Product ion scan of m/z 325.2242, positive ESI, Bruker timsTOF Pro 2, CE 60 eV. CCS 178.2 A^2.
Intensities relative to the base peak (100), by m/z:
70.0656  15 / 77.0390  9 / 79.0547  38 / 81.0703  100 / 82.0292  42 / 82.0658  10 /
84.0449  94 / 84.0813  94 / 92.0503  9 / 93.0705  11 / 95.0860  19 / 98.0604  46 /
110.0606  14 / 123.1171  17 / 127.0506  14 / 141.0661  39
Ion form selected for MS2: [M+H]+
Suggest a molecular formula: C16H28N4O3
Report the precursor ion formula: C16H29N4O3+
Fragment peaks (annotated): 141.0661 C6H9N2O2+; 98.0604 C5H8NO+; 95.0860 C7H11+; 84.0813 C5H10N+; 84.0449 C4H6NO+; 82.0292 C4H4NO+; 81.0703 C6H9+; 79.0547 C6H7+
What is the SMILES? CN1C(=O)CCC(NC(=O)NC2CC(C)(C)NC(C)(C)C2)C1=O
